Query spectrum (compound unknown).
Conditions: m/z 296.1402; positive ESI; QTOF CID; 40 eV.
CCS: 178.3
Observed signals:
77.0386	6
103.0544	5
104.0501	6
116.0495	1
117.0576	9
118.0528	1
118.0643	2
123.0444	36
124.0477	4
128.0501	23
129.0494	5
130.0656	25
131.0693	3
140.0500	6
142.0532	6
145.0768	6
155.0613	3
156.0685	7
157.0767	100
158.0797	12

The [M+H]+ assignment implies a neutral mass of 296.1402 - 1.0073 = 295.1329 Da.
Within 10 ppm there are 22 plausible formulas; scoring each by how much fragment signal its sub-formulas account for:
C14H18FN3O3 -1.0 ppm, 89%
C8H19FN7O2P +2.5 ppm, 92%
C17H17N3O2 +2.9 ppm, 92%
C14H21N3O2S -8.6 ppm, 89%
Coverage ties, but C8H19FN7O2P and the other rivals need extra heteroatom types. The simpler C17H17N3O2 is right (+2.9 ppm; RDBE 11).
Taking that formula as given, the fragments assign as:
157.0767 C10H9N2+, loss of C7H9NO2
156.0685 C10H8N2+, loss of C7H10NO2
145.0768 C9H9N2+, loss of C8H9NO2
142.0532 C9H6N2+, loss of C8H12NO2
140.0500 C10H6N+, loss of C7H12N2O2
128.0501 C9H6N+, loss of C8H12N2O2
123.0444 C7H7O2+, loss of C10H11N3
104.0501 C7H6N+, loss of C10H12N2O2
77.0386 C6H5+, loss of C11H13N3O2; phenyl
So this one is 5-ethyl-N-[(1-phenyl-1H-pyrazol-4-yl)methyl]furan-2-carboxamide, C17H17N3O2, with SMILES CCc1ccc(C(=O)NCc2cnn(-c3ccccc3)c2)o1.
